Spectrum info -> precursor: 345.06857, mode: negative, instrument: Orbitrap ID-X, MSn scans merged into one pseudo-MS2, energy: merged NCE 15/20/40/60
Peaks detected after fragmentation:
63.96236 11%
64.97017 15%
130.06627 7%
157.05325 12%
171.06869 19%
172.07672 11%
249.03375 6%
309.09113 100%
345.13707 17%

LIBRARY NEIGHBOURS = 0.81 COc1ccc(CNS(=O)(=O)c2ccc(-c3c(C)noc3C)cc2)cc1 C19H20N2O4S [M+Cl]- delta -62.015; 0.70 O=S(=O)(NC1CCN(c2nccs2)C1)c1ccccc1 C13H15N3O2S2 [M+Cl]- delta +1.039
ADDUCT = [M+Cl]-
NEUTRAL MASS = 310.0987
FORMULA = C14H18N2O4S
FRAGMENTS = 309.09113 C14H17N2O4S-, 249.03375 C11H9N2O3S-, 172.07672 C11H10NO-, 130.06627 C9H8N-, 64.97017 HO2S-, 63.96236 O2S-
SMILES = COCCNS(=O)(=O)c1ccc(-c2c(C)noc2C)cc1
NAME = 4-(3,5-DIMETHYL-1,2-OXAZOL-4-YL)-N-(2-METHOXYETHYL)BENZENE-1-SULFONAMIDE
